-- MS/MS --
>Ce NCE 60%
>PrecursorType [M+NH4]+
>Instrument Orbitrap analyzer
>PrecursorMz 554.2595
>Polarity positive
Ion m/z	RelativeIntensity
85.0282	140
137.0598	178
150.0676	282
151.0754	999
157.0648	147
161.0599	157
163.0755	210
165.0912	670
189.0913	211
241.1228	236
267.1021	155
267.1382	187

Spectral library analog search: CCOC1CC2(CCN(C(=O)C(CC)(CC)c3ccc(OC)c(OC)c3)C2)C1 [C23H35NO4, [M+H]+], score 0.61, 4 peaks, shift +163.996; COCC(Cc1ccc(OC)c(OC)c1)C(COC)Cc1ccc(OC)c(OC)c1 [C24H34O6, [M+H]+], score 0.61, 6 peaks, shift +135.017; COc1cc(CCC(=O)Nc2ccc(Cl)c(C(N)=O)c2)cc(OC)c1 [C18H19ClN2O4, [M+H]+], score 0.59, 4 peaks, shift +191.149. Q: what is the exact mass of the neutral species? 536.2258. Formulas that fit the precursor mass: C27H36O11 (-0.2 ppm), C20H32F3N8O4P (+3.8 ppm), C18H41N4O10PS (-4.5 ppm), C18H36Cl2F6N6O (+4.6 ppm); 206 CHNOPSFCl formulas within 5 ppm. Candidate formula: C27H36O11. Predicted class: Phenylpropanoids and polyketides / 2-arylbenzofuran flavonoids. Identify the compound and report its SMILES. C1(OCC2c3cc(CCCO)cc(OC)c3OC2c2ccc(OC)c(OC)c2)OC(CO)C(O)C(O)C1O.
